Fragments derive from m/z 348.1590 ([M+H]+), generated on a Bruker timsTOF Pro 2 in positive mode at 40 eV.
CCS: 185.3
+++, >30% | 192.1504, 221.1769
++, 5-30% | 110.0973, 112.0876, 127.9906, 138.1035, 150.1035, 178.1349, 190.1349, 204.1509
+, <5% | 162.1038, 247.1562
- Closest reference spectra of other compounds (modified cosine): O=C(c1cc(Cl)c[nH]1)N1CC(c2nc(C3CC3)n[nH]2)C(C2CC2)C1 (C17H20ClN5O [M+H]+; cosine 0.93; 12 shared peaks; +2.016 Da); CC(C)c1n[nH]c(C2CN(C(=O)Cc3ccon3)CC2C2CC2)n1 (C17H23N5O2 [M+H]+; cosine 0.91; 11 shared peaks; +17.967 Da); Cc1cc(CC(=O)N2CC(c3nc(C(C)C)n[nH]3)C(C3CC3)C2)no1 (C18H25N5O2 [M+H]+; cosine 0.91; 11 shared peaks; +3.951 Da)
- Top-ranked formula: C17H22ClN5O
- How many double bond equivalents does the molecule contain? 9
- Proposed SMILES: CC(C)c1n[nH]c(C2CN(C(=O)c3cc(Cl)c[nH]3)CC2C2CC2)n1
